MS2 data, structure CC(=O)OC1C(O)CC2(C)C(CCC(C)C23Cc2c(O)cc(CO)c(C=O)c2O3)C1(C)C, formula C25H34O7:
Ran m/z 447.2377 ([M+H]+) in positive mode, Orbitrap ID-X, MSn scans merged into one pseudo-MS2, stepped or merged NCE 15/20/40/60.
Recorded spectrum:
mz,intensity,formula
95.085,99,C7H11+
135.044,94,C8H7O2+
137.132,91,C10H17+
163.039,860,C9H7O3+
181.050,79,C9H9O4+
187.076,94,C12H11O2+
215.071,245,C13H11O3+
318.106,94,
351.196,260,C23H27O3+
369.206,999,C23H29O4+
387.217,178,C23H31O5+
429.228,83,C25H33O6+
